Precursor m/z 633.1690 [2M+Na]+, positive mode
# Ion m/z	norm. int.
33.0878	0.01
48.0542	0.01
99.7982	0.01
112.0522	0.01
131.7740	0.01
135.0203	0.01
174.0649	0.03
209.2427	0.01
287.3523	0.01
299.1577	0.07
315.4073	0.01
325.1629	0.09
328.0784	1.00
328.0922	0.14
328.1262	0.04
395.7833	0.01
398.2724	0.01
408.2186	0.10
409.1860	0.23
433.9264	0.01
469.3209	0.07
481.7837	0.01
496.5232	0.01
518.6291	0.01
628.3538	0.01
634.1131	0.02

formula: C13H17F2NO3S
smiles: CCC(NC(=O)CCS(C)(=O)=O)c1cc(F)ccc1F
name: N-[1-(2,5-difluorophenyl)propyl]-3-methanesulfonylpropanamide
instrument: Bruker timsTOF Pro 2
collision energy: 20/40/60 eV combined
ccs: 228.6
